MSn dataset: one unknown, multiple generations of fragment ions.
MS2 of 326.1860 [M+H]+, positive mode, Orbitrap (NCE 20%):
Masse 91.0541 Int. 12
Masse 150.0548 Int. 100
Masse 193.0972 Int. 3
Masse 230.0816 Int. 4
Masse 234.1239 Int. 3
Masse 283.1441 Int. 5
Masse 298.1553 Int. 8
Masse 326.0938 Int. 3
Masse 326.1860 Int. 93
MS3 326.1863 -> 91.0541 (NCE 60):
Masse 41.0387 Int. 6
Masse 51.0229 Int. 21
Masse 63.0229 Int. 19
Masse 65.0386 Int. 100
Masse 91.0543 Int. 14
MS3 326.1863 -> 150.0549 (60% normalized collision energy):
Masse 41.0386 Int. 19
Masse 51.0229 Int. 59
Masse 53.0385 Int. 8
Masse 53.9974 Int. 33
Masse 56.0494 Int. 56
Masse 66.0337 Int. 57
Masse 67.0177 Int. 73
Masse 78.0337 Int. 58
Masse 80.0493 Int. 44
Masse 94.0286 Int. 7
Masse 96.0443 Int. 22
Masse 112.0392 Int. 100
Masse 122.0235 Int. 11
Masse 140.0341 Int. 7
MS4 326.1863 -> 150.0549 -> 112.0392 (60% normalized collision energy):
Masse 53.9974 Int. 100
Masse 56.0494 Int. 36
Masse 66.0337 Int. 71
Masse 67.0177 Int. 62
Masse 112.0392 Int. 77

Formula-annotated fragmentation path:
C19H24N3O2+ -(C12H17N3O2)-> C7H7+
C19H24N3O2+ -(C11H16N2)-> C8H8NO2+ -(C3H2)-> C5H6NO2+
Which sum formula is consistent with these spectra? C19H23N3O2
Give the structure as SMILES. CCOc1ncccc1C(=O)N1CCN(Cc2ccccc2)CC1
